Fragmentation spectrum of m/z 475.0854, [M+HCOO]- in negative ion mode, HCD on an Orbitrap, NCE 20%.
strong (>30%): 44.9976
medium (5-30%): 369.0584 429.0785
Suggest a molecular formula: C20H19ClN4O3S. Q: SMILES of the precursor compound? N1=C(c2ccc(Cl)cc2)c2c(sc(CO)c2C)-n2c(C)nnc2C1CC(=O)OC.
